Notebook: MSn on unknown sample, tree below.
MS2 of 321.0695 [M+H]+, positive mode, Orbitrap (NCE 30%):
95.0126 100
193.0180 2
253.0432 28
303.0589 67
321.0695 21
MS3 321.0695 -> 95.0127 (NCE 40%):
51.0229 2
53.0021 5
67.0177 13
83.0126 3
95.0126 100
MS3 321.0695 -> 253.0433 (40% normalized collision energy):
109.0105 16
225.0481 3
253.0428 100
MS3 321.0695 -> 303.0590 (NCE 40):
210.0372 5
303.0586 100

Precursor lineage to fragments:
C18H13N2O2S+ -(C13H10N2S)-> C5H3O2+
C18H13N2O2S+ -(C4H4O)-> C14H9N2OS+
C18H13N2O2S+ -(H2O)-> C18H11N2OS+
Formula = C18H12N2O2S
Smiles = O=C(Nc1ccccc1-c1nc2ccccc2s1)c1ccco1
